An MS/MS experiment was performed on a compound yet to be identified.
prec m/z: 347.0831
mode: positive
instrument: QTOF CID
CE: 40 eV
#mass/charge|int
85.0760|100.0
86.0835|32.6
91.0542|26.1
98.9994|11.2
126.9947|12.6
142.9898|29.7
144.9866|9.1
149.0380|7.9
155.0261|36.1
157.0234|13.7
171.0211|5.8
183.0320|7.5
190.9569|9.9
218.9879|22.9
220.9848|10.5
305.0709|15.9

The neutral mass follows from [M+H]+ as 347.0831 - 1.0073 = 346.0758 Da.
Accurate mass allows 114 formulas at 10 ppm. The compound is C14H19ClN2O4S (+1.2 ppm, 6 rings plus double bonds).
Peak-by-peak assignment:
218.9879 C8H8ClO3S+, loss of C6H12N2O
155.0261 C8H8ClO+, loss of C6H12N2O3S
91.0542 C7H7+, loss of C7H13ClN2O4S
86.0835 C4H10N2+, loss of C10H10ClO4S
85.0760 C4H9N2+, loss of C10H11ClO4S
Each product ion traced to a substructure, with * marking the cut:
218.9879 *S(=O)(=O)c1ccc(Cl)c(OCC)c1
155.0261 *c1ccc(Cl)c(OCC)c1
86.0835 *N1CCN(*)CC1
85.0760 *N1CCN(*)CC1
Structure: CCOc1cc(S(=O)(=O)N2CCN(C(C)=O)CC2)ccc1Cl (C14H19ClN2O4S).
